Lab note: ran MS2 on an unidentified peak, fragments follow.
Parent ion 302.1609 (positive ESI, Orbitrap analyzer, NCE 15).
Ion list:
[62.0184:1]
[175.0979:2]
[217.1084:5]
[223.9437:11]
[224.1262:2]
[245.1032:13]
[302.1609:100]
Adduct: [M+H]+
Neutral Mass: 301.1539
Precursor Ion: C15H20N5O2+
Formula: C15H19N5O2
Rdbe: 9
Smiles: Cn1c(N2CCOC(C(=O)NC3CC3)C2)nc2cccnc21
Name: N-cyclopropyl-4-{3-methyl-3H-imidazo[4,5-b]pyridin-2-yl}morpholine-2-carboxamide
